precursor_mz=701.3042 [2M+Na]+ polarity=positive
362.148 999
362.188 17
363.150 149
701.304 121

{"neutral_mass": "339.1583", "formula": "C19H21N3O3", "precursor_ion": "C38H42N6NaO6+", "fragments": "362.148 C19H21N3NaO3+", "instrument": "Bruker timsTOF Pro 2", "collision_energy": "20 eV", "ccs": "264.9"}
